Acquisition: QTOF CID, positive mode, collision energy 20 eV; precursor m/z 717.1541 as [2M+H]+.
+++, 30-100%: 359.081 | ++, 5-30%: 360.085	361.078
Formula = C16H14N4O4S
